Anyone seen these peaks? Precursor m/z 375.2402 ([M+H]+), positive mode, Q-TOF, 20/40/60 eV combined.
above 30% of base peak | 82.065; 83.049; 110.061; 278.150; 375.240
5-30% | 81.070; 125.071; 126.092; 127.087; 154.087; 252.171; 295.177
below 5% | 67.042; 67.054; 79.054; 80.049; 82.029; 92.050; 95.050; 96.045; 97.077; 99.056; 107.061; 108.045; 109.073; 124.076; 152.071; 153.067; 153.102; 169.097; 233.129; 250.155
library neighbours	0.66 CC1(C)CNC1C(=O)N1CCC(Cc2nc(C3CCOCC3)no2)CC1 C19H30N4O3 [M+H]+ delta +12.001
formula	C20H30N4O3
precursor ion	C20H31N4O3+
smiles	O=C(NC1C2CCCC21)N1CCC(Cc2nc(C3CCOCC3)no2)CC1
